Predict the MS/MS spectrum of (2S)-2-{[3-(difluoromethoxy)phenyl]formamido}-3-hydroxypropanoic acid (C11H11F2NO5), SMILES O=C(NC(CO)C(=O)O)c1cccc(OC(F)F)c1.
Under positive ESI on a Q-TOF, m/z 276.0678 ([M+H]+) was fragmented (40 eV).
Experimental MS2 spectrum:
major: 95.029,143.031,171.026
moderate: 75.023,115.036
minor: 92.027,121.029,144.039
Ion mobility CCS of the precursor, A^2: 158.0
